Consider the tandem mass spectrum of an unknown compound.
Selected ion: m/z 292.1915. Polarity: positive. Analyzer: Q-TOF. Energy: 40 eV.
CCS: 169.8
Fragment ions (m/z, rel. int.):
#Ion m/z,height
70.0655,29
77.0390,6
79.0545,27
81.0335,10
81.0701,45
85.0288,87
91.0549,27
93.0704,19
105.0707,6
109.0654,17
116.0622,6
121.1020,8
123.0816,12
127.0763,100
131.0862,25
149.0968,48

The [M+H]+ assignment implies a neutral mass of 292.1915 - 1.0073 = 291.1842 Da.
For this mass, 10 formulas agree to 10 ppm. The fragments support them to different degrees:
C17H25NO3 +2.7 ppm, 100%
C11H26N5O2P +6.2 ppm, 75%
C10H22FN7O2 +8.0 ppm, 76%
Assigned: C17H25NO3; ppm error +2.7; rings + double bonds 6.
Product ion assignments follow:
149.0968 C10H13O+, loss of C7H13NO2
131.0862 C10H11+, loss of C7H15NO3
127.0763 C7H11O2+, loss of C10H15NO
93.0704 C7H9+, loss of C10H17NO3
91.0549 C7H7+, loss of C10H19NO3
85.0288 C4H5O2+, loss of C13H21NO
81.0701 C6H9+, loss of C11H17NO3
79.0545 C6H7+, loss of C11H19NO3
70.0655 C4H8N+, loss of C13H18O3; pyrrolinium (proline/pyrrolidine immonium)
Product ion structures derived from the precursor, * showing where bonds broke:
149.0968 *CCCC(*)c1ccc(CC)o1
127.0763 *C(=O)CCC1CCCO1
70.0655 *C1CCCN1*
These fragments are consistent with 1-[2-(5-ethylfuran-2-yl)pyrrolidin-1-yl]-3-(oxolan-2-yl)propan-1-one, C17H25NO3 (CCc1ccc(C2CCCN2C(=O)CCC2CCCO2)o1).
